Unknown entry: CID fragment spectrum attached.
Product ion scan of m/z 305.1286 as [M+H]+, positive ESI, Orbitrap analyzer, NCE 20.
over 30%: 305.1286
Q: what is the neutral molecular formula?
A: C19H16N2O2
Q: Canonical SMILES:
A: c12ccccc1C(C(=O)Nc1cnc3ccccc3c1)CCO2
